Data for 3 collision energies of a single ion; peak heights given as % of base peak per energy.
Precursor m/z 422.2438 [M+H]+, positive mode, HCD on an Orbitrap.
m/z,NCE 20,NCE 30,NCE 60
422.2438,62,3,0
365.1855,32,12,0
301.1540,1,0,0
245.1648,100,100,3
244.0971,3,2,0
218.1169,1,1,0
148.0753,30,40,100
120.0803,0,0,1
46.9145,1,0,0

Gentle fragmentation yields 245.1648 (C15H21N2O+) as the main ion, while stronger fragmentation makes 148.0753 (C9H10NO+) the main ion.
fragments	365.1855 C22H25N2O3+, 245.1648 C15H21N2O+, 148.0753 C9H10NO+
formula	C25H31N3O3
name	N-CYCLOPROPYL-4-({1-[4-(DIMETHYLAMINO)BENZOYL]PIPERIDIN-3-YL}METHOXY)BENZAMIDE
smiles	CN(C)c1ccc(C(=O)N2CCCC(COc3ccc(C(=O)NC4CC4)cc3)C2)cc1
